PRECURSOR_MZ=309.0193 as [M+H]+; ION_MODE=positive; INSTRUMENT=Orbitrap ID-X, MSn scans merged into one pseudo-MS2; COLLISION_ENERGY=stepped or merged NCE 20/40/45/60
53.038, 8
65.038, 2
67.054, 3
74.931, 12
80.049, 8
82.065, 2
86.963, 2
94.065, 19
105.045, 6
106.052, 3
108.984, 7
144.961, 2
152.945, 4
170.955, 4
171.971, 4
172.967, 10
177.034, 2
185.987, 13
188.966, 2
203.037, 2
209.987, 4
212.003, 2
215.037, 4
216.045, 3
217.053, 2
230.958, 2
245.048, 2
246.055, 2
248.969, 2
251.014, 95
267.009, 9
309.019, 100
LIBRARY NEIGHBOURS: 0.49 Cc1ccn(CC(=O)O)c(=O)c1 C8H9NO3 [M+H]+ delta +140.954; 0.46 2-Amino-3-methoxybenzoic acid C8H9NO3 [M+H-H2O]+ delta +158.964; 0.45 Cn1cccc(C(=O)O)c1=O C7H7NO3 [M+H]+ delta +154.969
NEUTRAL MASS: 308.0119
CANDIDATE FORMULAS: C14H10Cl2N2O2 (+0.3 ppm), C11H6FN4O4P (+3.1 ppm), C18H6F2OS (+4.2 ppm); 46 CHNOPSFCl formulas within 5 ppm
FORMULA: C14H10Cl2N2O2
RDBE: 10
SMILES: c1(-n2nc(C)c3c(C)cc(=O)oc32)cc(Cl)ccc1Cl
